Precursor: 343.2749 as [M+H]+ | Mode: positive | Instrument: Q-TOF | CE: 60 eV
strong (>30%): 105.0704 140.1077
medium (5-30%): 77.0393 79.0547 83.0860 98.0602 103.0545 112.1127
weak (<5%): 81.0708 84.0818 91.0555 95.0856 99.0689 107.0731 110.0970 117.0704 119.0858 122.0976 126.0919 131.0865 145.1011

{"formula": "C22H34N2O", "smiles": "Cc1cccc(C2(CNC(=O)C3CCN(C)C(C)C3)CCCCC2)c1", "name": "(2S,4S)-1,2-dimethyl-N-{[1-(3-methylphenyl)cyclohexyl]methyl}piperidine-4-carboxamide"}
